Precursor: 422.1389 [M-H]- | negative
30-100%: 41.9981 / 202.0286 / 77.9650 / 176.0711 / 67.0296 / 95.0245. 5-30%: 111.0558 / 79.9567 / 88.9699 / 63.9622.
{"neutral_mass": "423.1464", "candidate_formulas": "C19H25N3O6S (-0.5 ppm), C22H30ClNOS2 (+1.0 ppm), C25H23F2NOS (-1.6 ppm), C16H23F2N3O8 (+2.0 ppm), C13H30ClN3O8S (+4.6 ppm); 89 CHNOPSFCl formulas within 5 ppm", "formula": "C19H25N3O6S", "fragments": "202.0286 C6H8N3O3S-; 176.0711 C10H10NO2-; 77.9650 NO2S-; 67.0296 C3H3N2-; 41.9981 CNO-", "diagnostic_ions": "41.9981 = cyanate", "groups": "amide; sulfonamide; benzene ring; pyrazole", "smiles": "CCCOc1ccc(C(=O)NS(=O)(=O)c2cnn3c2OCCC3)c(OCCC)c1", "instrument": "Orbitrap ID-X", "collision_energy": "NCE 45"}
